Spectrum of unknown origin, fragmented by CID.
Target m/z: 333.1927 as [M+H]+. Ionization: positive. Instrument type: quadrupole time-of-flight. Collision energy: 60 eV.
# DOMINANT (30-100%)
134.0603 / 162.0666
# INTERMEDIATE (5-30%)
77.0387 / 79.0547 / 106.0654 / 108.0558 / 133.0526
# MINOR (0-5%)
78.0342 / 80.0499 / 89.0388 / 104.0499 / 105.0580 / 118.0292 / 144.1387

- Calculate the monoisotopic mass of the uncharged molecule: 332.1848
- What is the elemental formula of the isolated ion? C17H25N4O3+
- Determine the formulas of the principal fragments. 162.0666 C8H8N3O+; 134.0603 C8H8NO+; 106.0654 C7H8N+
- Give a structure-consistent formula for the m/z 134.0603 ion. C8H8NO+
- Single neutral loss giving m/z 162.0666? C9H17NO2
- Neutral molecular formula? C17H24N4O3
- Degree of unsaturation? 8
- Groups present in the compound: amide, morpholine, pyrazole, pyrimidine
- SMILES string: Cc1[nH]c2ccnn2c(=O)c1CC(=O)N1CCOCC1CC(C)C
